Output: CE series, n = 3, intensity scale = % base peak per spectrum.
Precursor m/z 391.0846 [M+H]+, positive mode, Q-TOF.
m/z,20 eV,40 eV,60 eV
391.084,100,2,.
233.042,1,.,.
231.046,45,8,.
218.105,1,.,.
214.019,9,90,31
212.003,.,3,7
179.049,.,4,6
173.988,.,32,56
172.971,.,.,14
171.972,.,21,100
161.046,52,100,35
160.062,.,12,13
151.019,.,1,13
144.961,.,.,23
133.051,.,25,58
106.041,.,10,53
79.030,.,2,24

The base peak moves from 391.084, C17H17Cl2N6O+, at the lowest energy to 171.972, C7H4Cl2N+, at the highest.
FRAGMENTS: 231.046 C10H13Cl2N2+, 214.019 C10H10Cl2N+, 173.988 C7H6Cl2N+, 171.972 C7H4Cl2N+, 161.046 C7H5N4O+, 160.062 C7H6N5+, 144.961 C6H3Cl2+, 133.051 C6H5N4+
FORMULA: C17H16Cl2N6O
SMILES: O=C(Cc1nc2ncccn2n1)NC1CCN(c2ccc(Cl)cc2Cl)C1
